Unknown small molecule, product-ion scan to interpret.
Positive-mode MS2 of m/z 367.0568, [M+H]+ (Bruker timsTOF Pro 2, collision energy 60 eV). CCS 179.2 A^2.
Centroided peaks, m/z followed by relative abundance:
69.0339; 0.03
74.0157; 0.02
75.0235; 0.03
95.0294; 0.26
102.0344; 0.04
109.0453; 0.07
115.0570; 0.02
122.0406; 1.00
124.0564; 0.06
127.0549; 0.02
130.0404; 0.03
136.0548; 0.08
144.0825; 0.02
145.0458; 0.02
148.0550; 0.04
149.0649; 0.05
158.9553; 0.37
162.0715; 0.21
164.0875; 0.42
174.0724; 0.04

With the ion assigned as [M+H]+, the free molecule has mass 367.0568 - 1.0073 = 366.0495.
Elemental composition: C15H16BrFN4O, +1.0 ppm, RDBE 9.
Fragments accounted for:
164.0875 C10H11FN+, loss of C5H6BrN3O
162.0715 C10H9FN+, loss of C5H8BrN3O
158.9553 C4H4BrN2+, loss of C11H13FN2O
136.0548 C8H7FN+, loss of C7H10BrN3O
122.0406 C7H5FN+, loss of C8H12BrN3O
109.0453 C7H6F+, loss of C8H11BrN4O; fluorobenzyl
95.0294 C6H4F+, loss of C9H13BrN4O
Annotated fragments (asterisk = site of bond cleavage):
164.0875 *C1CCN(c2ccccc2F)C1
162.0715 *C1CCN(c2ccccc2F)C1
158.9553 *Cc1[nH]ncc1Br
95.0294 *c1ccccc1F
Taken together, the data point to O=C(NCc1[nH]ncc1Br)C1CCN(c2ccccc2F)C1 (C15H16BrFN4O).
